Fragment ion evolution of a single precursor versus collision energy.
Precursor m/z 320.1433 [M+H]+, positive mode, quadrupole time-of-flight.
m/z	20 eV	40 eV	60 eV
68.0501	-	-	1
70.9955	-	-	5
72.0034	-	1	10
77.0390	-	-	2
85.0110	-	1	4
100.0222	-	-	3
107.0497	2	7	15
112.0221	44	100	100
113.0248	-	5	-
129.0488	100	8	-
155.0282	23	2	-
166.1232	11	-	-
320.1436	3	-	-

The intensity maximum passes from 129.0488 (C5H9N2S+) at low energy to 112.0221 (C5H6NS+) at high energy.
- Key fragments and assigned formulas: 166.1232 C10H16NO+; 155.0282 C6H7N2OS+; 129.0488 C5H9N2S+; 112.0221 C5H6NS+; 107.0497 C7H7O+
- Which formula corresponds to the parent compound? C16H21N3O2S
- Structure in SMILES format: s1cc(C)nc1CNC(=O)NC(C)CCc1ccc(O)cc1
